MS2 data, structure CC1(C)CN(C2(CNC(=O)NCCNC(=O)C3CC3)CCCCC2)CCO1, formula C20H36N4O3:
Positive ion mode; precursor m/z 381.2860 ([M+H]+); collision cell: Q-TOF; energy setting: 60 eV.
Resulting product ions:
{"peaks": [[112.076, 100, "C6H10NO+"], [116.107, 40, "C6H14NO+"], [95.086, 28, "C7H11+"], [69.034, 27, "C4H5O+"], [87.055, 8, "C3H7N2O+"], [98.096, 7, "C6H12N+"], [112.113, 5, "C7H14N+"], [67.054, 4, "C5H7+"], [93.070, 3, "C7H9+"], [81.070, 2, "C6H9+"]]}
Collision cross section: 193.8
